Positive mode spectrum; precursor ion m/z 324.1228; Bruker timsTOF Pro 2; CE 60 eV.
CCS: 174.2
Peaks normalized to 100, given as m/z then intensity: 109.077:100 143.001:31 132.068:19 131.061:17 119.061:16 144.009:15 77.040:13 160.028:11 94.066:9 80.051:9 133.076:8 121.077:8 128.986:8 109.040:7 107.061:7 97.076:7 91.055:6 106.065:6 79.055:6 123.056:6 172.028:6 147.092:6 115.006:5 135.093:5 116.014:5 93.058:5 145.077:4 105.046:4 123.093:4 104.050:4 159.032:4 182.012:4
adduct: [M+H]+
formula: C14H18ClN5O2
smiles: COc1ncc(Cl)c(NC2CCOC2c2cnn(C)c2C)n1
